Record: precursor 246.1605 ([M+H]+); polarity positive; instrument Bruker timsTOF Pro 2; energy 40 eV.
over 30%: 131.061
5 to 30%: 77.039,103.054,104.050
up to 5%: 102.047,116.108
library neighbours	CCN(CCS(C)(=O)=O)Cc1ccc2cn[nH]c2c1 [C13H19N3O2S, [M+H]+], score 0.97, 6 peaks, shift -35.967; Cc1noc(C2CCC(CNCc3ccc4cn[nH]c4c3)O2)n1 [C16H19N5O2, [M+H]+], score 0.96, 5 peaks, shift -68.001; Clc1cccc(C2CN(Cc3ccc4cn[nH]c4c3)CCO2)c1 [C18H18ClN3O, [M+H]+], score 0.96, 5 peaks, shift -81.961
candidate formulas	C14H19N3O (+1.7 ppm), C11H20FN3O2 (-3.0 ppm), C13H24ClNO (-5.8 ppm), C7H16FN9 (+8.0 ppm); 6 CHNOPSFCl formulas within 10 ppm
formula	C14H19N3O
precursor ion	C14H20N3O+
fragments	131.061 C8H7N2+; 77.039 C6H5+
diagnostic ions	77.039 = phenyl
groups	tertiary amine, benzene ring, pyrazole
smiles	CC1CCOCCN1Cc1ccc2cn[nH]c2c1
name	6-[(5-methyl-1,4-oxazepan-4-yl)methyl]-1H-indazole
